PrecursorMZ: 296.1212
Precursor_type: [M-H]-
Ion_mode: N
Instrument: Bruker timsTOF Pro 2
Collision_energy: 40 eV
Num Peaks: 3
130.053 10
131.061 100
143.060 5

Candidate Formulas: C19H20ClN (+0.2 ppm), C17H16FN3O (+2.5 ppm), C16H21ClFNO (-3.7 ppm), C13H25Cl2NO2 (+7.5 ppm), C10H13F2N9 (+7.7 ppm); 26 CHNOPSFCl formulas within 10 ppm
Formula: C17H16FN3O
Fragments: 143.060 C9H7N2-, 131.061 C8H7N2-, 130.053 C8H6N2-
Rdbe: 11
Smiles: c1(CCNC(=O)c2cc(F)ccc2C)nc2ccccc2[nH]1
